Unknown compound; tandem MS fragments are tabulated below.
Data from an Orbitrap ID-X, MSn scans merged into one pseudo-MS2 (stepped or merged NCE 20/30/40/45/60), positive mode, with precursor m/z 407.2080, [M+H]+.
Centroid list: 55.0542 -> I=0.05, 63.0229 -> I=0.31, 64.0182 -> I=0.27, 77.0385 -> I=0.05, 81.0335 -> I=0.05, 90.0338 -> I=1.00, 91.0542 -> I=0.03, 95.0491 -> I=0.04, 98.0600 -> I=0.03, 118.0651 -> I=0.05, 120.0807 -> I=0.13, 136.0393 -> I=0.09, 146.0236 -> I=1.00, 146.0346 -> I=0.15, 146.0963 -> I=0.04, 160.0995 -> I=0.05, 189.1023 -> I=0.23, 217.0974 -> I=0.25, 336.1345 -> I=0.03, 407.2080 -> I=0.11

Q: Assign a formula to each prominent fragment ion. 217.0974 C12H13N2O2+, 189.1023 C11H13N2O+, 160.0995 C10H12N2+, 146.0236 C8H4NO2+, 120.0807 C8H10N+, 90.0338 C6H4N+, 81.0335 C5H5O+, 64.0182 C4H2N+
Assign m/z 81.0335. C5H5O+
Give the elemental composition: C23H26N4O3
Degrees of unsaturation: 13
Functional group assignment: amide, aniline nitrogen, benzene ring, piperazine, pyrrolidine
Proposed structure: O=C(Nc1ccc(C(=O)N2CCCC2)cc1)C(=O)N1CCN(c2ccccc2)CC1
